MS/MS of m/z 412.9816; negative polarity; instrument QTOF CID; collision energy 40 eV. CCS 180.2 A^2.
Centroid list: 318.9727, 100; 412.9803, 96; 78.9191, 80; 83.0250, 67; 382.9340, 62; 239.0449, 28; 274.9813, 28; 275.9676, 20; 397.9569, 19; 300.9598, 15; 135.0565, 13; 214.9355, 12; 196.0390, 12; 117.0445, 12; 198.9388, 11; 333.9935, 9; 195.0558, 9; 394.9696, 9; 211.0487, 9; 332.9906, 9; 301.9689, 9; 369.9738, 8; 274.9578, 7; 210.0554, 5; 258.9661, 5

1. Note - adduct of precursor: [M-H]-
2. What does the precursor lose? CH3 (a methyl radical) to 397.9569
3. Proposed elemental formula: C15H15BrN2O5S
4. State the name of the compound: 2-(4-bromo-2,5-dimethoxybenzenesulfonamido)benzamide
5. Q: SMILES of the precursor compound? COc1cc(S(=O)(=O)Nc2ccccc2C(N)=O)c(OC)cc1Br
